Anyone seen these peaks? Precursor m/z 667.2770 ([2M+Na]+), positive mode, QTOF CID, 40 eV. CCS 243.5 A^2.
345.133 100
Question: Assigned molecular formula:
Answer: C18H18N4O2
Question: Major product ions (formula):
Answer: 345.133 C18H18N4NaO2+
Question: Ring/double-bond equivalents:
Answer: 12
